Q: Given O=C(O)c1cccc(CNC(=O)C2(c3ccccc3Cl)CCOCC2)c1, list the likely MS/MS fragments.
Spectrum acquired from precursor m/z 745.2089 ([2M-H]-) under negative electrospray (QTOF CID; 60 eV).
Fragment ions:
strong (>30%): 202.087 336.123 372.101
medium (5-30%): 132.045 176.035 195.058 292.134
